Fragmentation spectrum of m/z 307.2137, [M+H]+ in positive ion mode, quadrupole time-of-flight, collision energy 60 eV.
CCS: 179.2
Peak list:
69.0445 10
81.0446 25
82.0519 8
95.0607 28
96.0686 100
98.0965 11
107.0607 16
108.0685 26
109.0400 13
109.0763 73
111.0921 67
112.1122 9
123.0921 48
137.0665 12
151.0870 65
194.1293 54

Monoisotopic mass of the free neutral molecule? 306.2056
Key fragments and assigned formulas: 111.0921 C6H11N2+; 109.0763 C6H9N2+; 96.0686 C5H8N2+
Precursor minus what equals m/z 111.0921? C10H16N2O2
Determine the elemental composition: C16H26N4O2
Structural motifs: amide, piperidine, imidazole
Structure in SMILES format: CC(NC(=O)Cn1ccnc1C(C)C)C(=O)N1CCCCC1
